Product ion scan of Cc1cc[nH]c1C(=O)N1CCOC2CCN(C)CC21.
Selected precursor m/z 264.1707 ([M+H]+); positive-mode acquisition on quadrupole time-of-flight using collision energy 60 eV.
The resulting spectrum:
108.044 ... 100 "C6H6NO+"
96.081 ... 65 "C6H10N+"
84.081 ... 61 "C5H10N+"
80.050 ... 50 "C5H6N+"
114.092 ... 43 "C6H12NO+"
94.066 ... 14 "C6H8N+"
82.065 ... 13 "C5H8N+"
74.060 ... 10
81.058 ... 10 "C5H7N+"
70.066 ... 8 "C4H8N+"
78.034 ... 7 "C5H4N+"
98.097 ... 6 "C6H12N+"
112.077 ... 6 "C6H10NO+"
100.076 ... 5 "C5H10NO+"
68.050 ... 4 "C4H6N+"
77.038 ... 4 "C6H5+"
126.092 ... 3 "C7H12NO+"
79.054 ... 3 "C6H7+"
83.061 ... 2
CCS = 163.2
